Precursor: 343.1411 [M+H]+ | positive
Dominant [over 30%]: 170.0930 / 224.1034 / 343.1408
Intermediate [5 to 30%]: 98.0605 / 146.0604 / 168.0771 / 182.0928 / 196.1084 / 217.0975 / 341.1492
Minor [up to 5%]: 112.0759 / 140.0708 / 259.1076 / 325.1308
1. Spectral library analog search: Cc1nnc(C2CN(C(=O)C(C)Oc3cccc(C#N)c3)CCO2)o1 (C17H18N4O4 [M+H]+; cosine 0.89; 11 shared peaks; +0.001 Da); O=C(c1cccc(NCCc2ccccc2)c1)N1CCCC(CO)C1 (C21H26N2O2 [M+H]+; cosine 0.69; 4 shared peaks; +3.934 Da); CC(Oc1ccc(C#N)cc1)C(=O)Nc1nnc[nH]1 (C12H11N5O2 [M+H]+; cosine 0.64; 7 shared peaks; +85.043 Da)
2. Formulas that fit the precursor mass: C17H18N4O4 (+3.0 ppm), C17H26O3S2 (+4.3 ppm), C15H28Cl2O4 (-7.7 ppm), C11H23ClN4O6 (+9.4 ppm); 65 CHNOPSFCl formulas within 10 ppm
3. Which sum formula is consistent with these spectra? C17H18N4O4
4. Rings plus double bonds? 11
5. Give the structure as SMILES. C1C(c2nnc(C)o2)OCCN1C(=O)C(C)Oc1ccccc1C#N
6. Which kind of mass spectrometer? Bruker timsTOF Pro 2
7. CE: 20 eV
8. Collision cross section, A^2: 170.6
